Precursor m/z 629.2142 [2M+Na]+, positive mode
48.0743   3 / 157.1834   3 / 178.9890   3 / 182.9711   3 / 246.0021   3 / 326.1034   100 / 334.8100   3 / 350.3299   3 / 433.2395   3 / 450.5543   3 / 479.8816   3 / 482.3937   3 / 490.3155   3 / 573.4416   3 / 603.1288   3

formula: C16H18ClN3O
instrument: Bruker timsTOF Pro 2
collision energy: stepped 20/40/60 eV
